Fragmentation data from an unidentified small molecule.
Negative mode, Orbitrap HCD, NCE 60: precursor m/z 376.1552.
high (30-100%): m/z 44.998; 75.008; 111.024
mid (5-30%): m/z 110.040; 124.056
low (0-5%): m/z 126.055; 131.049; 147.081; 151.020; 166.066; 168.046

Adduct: [M+HCOO]-
Neutral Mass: 331.1584
Precursor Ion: C20H23FNO5-
Fragments: 147.081 C10H11O-; 124.056 C7H7FN-
Formula: C19H22FNO3
Smiles: CC(O)(CCc1ccccc1)CNC(=O)COc1ccc(F)cc1
